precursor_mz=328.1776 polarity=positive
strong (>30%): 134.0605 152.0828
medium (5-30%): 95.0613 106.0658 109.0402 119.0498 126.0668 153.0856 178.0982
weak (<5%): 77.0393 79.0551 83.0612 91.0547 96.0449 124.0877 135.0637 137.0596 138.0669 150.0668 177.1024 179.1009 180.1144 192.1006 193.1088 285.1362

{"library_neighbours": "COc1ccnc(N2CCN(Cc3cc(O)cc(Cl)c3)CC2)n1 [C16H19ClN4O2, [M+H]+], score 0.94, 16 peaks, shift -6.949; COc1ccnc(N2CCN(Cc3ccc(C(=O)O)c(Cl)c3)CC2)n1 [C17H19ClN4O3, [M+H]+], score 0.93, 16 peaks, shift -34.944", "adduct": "[M+H]+", "candidate_formulas": "C17H21N5O2 (+2.4 ppm), C9H25N7O4S (+4.4 ppm), C9H26ClN9S (-5.2 ppm), C12H27FN3O4P (-6.1 ppm), C22H21N3 (-9.9 ppm); 31 CHNOPSFCl formulas within 10 ppm", "formula": "C17H21N5O2", "smiles": "N1(c2nccc(OC)n2)CCN(Cc2cccc(C(N)=O)c2)CC1", "instrument": "Bruker timsTOF Pro 2", "collision_energy": "40 eV", "ccs": "169.9"}
